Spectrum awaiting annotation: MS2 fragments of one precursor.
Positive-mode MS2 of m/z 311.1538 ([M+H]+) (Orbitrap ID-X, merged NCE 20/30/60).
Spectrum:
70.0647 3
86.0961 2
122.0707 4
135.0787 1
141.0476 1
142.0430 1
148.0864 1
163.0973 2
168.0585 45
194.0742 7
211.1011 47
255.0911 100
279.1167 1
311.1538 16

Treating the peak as [M+H]+ leaves a neutral of 311.1538 - 1.0073 = 310.1465 Da.
Q: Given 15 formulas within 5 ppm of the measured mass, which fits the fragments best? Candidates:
C14H22N4O2S +0.6 ppm, 100%
C13H24ClFN2O3 +1.9 ppm, 96%
C12H24FN2O4P +2.4 ppm, 96%
C11H20F2N4O4 +4.1 ppm, 96%
Highest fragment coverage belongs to C14H22N4O2S, which deviates by +0.6 ppm and has RDBE 6.
Explained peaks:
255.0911 C10H15N4O2S+, loss of butene (C4H8)
211.1011 C9H15N4S+, loss of a Boc group, as isobutene + CO2 (C5H8O2)
194.0742 C9H12N3S+, loss of C5H11NO2
168.0585 C7H10N3S+, loss of C7H13NO2
122.0707 C6H8N3+, loss of C8H15NO2S
Substructures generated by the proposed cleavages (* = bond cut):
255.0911 *OC(=O)N1CCN(c2ccnc(SC)n2)CC1
211.1011 *N1CCN(c2ccnc(SC)n2)CC1
194.0742 *CCN(CC*)c1ccnc(SC)n1
Record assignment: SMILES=CSc1nccc(N2CCN(C(=O)OC(C)(C)C)CC2)n1; formula=C14H22N4O2S
